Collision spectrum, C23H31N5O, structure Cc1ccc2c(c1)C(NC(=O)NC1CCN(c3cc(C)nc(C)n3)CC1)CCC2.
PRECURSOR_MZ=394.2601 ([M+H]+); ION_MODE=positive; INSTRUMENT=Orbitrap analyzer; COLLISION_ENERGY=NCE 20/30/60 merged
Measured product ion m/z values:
dominant [>30%]: 136.087 [C7H10N3+]; 145.101 [C11H13+]; 190.134 [C11H16N3+]; 233.140 [C12H17N4O+]; 250.166 [C12H20N5O+]; 394.260 [C23H32N5O+]
intermediate [5-30%]: 105.070 [C8H9+]; 130.078 [C10H10+]; 207.160 [C11H19N4+]
minor [<5%]: 107.060 [C6H7N2+]; 109.076 [C6H9N2+]; 117.070 [C9H9+]; 143.086 [C11H11+]; 162.103 [C9H12N3+]
